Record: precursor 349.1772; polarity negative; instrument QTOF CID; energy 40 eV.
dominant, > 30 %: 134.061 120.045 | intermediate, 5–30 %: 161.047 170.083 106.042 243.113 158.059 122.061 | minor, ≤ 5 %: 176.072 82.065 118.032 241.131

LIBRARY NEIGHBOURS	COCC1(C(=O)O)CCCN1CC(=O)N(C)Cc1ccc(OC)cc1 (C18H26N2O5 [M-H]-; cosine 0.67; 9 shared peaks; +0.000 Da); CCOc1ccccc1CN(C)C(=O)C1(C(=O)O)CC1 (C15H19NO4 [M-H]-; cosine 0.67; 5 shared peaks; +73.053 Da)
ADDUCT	[M-H]-
NEUTRAL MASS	350.1842
FORMULA	C18H26N2O5
FRAGMENTS	243.113 C14H15N2O2-, 176.072 C10H10NO2-, 170.083 C8H12NO3-, 134.061 C8H8NO-, 122.061 C7H8NO-, 120.045 C7H6NO-, 106.042 C7H6O-, 82.065 C5H8N-
SMILES	COCC1(C(=O)O)CCCN1CC(=O)N(C)Cc1ccccc1OC
